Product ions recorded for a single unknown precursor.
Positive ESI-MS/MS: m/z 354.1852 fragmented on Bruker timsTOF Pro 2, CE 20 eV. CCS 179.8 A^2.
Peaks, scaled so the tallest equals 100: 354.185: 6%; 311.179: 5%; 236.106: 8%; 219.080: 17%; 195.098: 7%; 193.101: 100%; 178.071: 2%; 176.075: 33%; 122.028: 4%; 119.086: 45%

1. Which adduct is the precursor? [M+H]+
2. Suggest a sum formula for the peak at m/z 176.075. C7H14NO2S+
3. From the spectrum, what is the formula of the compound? C17H27N3O3S
4. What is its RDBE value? 6
5. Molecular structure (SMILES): CCS(=O)(=O)N1CCC(NC(=O)NC(C)c2ccccc2C)CC1
